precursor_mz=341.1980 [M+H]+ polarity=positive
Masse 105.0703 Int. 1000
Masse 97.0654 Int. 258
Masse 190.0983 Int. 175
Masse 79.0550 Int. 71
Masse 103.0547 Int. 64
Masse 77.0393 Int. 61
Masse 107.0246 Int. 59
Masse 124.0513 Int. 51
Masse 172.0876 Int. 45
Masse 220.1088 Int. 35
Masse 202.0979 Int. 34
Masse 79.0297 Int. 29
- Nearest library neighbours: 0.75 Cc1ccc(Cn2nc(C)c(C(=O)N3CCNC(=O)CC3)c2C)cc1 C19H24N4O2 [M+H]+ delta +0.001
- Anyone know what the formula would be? C19H24N4O2
- Give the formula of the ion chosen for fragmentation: C19H25N4O2+
- MS2 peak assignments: 190.0983 C10H12N3O+; 105.0703 C8H9+; 97.0654 C6H9O+
- Which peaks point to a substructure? 77.0393 = phenyl
- Deduced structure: CC(NC1(CNC(=O)c2cnccn2)CCOCC1)c1ccccc1
- Instrument: Bruker timsTOF Pro 2
- CE: 40 eV
- Collision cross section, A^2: 180.9
